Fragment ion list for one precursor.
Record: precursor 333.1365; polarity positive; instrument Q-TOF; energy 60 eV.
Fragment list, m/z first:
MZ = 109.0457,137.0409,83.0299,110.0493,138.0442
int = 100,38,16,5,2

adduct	[M+H]+
formula	C16H17FN4O3
smiles	Cc1cc(F)ccc1C(=O)N1CC2COCC2(c2nnc(N)o2)C1
